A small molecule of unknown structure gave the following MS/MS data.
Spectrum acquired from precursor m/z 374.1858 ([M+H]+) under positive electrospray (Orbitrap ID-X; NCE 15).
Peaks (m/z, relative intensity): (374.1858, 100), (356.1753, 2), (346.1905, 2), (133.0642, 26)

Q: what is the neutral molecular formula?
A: C23H23N3O2
Q: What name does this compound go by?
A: 2-[1-(3,4-dihydro-1H-2-benzopyran-1-carbonyl)piperidin-4-yl]-1,8-naphthyridine
Q: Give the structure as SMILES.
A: O=C(C1OCCc2ccccc21)N1CCC(c2ccc3cccnc3n2)CC1
